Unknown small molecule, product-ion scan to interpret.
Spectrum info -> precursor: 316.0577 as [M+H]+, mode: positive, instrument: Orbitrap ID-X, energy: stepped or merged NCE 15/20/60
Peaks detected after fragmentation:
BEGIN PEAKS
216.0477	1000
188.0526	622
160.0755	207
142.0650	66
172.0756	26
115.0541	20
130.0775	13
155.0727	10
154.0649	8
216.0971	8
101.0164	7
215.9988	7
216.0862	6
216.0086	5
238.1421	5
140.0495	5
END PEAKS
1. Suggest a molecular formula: C15H13N3OS2
2. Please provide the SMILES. Cc1cc(SCC(=O)Nc2nccs2)nc2ccccc12
